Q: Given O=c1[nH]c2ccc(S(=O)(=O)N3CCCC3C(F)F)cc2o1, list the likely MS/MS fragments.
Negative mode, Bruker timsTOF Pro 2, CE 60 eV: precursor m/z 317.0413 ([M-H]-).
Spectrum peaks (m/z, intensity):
90.0114 (14)
121.0171 (4)
133.0173 (100)
149.0119 (8)
